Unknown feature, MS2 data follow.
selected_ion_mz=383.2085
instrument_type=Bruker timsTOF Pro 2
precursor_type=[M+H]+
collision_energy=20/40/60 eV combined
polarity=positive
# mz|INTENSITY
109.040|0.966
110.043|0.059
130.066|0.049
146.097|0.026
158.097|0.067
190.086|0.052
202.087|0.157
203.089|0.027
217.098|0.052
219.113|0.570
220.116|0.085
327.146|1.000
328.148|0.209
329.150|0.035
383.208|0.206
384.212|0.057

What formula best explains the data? C21H26N4O3. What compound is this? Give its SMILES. C1(=O)OCCN1c1cccc2c1CCN(C(=O)c1cc(C)n(C(C)(C)C)n1)C2.
